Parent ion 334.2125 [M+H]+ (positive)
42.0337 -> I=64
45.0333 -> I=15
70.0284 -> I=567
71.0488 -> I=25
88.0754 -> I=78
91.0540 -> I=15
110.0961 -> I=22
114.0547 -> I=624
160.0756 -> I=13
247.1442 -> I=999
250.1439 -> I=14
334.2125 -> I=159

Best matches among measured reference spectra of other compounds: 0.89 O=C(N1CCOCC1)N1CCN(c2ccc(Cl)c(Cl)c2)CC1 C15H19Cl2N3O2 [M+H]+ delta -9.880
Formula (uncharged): C18H27N3O3
Elemental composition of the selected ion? C18H28N3O3+
Exercise: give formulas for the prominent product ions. 247.1442 C14H19N2O2+, 114.0547 C5H8NO2+, 70.0284 C3H4NO+
Structure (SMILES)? Cc1cccc(C(CNC(=O)N2CCOCC2)N2CCOCC2)c1
Instrument: Orbitrap ID-X
CE: NCE 20/30/60 merged
